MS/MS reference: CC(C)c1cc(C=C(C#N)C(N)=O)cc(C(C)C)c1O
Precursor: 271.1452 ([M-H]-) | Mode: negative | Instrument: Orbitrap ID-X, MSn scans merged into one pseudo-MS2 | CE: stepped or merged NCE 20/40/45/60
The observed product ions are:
mz:65.9983; rel:175; id:C3NO- / mz:161.0972; rel:45; id:C11H13O- / mz:177.1284; rel:807; id:C12H17O- / mz:188.1080; rel:46; id:C12H14NO- / mz:196.0765; rel:47; id:C13H10NO- / mz:204.1390; rel:586; id:C13H18NO- / mz:212.1078; rel:205; id:C14H14NO- / mz:228.1388; rel:1000; id:C15H18NO- / mz:239.0821; rel:59 / mz:255.1132; rel:751; id:C15H15N2O2- / mz:256.1209; rel:47; id:C15H16N2O2- / mz:271.1444; rel:597; id:C16H19N2O2-
